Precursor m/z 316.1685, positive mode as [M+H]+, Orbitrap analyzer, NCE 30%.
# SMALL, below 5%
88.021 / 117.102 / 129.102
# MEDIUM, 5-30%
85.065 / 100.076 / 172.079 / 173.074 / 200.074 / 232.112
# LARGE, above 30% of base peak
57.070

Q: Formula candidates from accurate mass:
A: C14H25N3O3S (-1.4 ppm), C15H18FN7 (+1.4 ppm), C8H26N7O2PS (+1.9 ppm); 16 CHNOPSFCl formulas within 5 ppm
Q: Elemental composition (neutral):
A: C14H25N3O3S
Q: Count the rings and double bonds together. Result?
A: 4
Q: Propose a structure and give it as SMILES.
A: CC(=O)NCCCNC(=O)C1CSCN1C(=O)C(C)(C)C
